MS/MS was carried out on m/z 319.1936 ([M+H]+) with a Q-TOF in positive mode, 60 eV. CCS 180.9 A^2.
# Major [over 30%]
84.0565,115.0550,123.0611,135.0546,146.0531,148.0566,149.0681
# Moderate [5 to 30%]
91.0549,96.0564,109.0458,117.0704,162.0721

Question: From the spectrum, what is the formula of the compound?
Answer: C17H23FN4O
Question: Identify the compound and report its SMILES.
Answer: CCn1nnc(C)c1CN1CCOC(c2ccc(F)c(C)c2)C1
